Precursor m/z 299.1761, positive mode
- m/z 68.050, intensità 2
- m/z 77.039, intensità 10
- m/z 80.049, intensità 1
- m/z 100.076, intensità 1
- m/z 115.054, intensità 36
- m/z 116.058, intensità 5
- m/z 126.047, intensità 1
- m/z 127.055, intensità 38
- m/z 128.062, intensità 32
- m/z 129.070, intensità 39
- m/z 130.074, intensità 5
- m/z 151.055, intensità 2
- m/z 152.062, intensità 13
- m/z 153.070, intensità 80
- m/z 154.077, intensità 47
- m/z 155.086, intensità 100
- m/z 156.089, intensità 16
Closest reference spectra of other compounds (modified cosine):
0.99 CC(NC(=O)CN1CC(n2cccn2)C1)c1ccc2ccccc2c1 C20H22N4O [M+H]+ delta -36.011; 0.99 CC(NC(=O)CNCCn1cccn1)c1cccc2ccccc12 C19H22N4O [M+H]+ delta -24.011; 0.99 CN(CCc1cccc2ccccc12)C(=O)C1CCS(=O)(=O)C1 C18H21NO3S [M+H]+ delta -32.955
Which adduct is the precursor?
[M+H]+
Calc. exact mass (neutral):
298.1681
Candidate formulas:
C9H24FN6O2P (+2.0 ppm), C18H22N2O2 (+2.3 ppm), C12H27ClN2O4 (+9.7 ppm); 24 CHNOPSFCl formulas within 10 ppm
Identify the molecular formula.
C18H22N2O2
Propose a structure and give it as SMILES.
COC1CC(C(N)=O)N(CCc2ccc3ccccc3c2)C1
Instrument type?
Bruker timsTOF Pro 2
CE:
60 eV
Collision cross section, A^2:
169.0
